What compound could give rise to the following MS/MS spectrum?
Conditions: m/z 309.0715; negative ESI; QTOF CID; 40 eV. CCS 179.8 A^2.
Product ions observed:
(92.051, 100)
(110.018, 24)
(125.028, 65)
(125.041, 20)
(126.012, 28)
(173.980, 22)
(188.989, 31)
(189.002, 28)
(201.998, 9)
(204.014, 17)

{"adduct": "[M-H]-", "fragments": "204.014 C7H7FNO3S-; 201.998 C7H5FNO3S-; 125.041 C7H6FO-; 110.018 C6H3FO-; 92.051 C6H6N-", "formula": "C14H15FN2O3S", "rdbe": "8", "groups": "methoxy, sulfonamide, benzene ring, pyridine, aryl fluoride", "smiles": "COc1ccc(S(=O)(=O)NCCc2cccnc2)cc1F"}
